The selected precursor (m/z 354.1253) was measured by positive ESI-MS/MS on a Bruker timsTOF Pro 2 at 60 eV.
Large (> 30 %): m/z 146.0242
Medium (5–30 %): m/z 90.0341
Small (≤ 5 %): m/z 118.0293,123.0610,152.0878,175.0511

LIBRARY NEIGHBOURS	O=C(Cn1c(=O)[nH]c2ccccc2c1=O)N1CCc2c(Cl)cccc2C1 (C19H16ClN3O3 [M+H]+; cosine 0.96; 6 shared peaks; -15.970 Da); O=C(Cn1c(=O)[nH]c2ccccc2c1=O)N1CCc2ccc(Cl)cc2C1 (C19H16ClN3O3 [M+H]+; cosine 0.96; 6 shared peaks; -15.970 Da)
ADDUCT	[M+H]+
FORMULA	C19H16FN3O3
RDBE	13
SMILES	O=C(Cn1c(=O)[nH]c2ccccc2c1=O)N1CCc2ccc(F)cc2C1
